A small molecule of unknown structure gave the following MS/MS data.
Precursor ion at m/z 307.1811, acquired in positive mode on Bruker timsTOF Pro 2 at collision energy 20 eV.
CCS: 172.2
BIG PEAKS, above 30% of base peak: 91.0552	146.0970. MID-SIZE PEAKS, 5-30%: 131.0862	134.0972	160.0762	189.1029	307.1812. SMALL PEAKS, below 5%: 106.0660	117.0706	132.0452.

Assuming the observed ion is [M+H]+, M is 307.1811 - 1.0073 = 306.1738 Da.
Candidate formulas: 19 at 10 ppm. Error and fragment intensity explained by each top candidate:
C17H23FN2O2 -1.7 ppm, 52%
C20H22N2O +2.0 ppm, 52%
C17H26N2OS -9.0 ppm, 52%
C13H27N2O4P +9.7 ppm, 48%
Tie-break: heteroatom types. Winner C20H22N2O (+2.0 ppm, RDBE 11); runner-up C17H23FN2O2 needs more element kinds.
Explaining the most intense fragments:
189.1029 C11H13N2O+, loss of C9H10
160.0762 C10H10NO+, loss of C10H13N
146.0970 C10H12N+, loss of C10H11NO
134.0972 C9H12N+, loss of C11H11NO
131.0862 C10H11+, loss of C10H12N2O
91.0552 C7H7+, loss of C13H16N2O; benzyl/tropylium
Matched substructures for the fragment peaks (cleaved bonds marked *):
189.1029 *NC(=O)N1CC(C)C1c1ccccc1
160.0762 *C(=O)NC1(c2ccccc2)CC1
146.0970 *N1CC(C)C1c1ccccc1
134.0972 *NC1(c2ccccc2)CC1
So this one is 3-methyl-2-phenyl-N-(1-phenylcyclopropyl)azetidine-1-carboxamide, C20H22N2O, with SMILES C1(C)CN(C(=O)NC2(c3ccccc3)CC2)C1c1ccccc1.
